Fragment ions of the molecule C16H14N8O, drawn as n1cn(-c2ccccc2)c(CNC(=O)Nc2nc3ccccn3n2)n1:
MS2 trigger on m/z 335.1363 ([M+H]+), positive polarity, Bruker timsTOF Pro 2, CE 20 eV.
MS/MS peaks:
135.0668:6[C6H7N4+] 146.0722:6[C8H8N3+] 161.0465:36[C7H5N4O+] 175.0985:100[C9H11N4+] 201.0769:3[C10H9N4O+] 335.1361:10[C16H15N8O+]
Collision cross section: 179.3
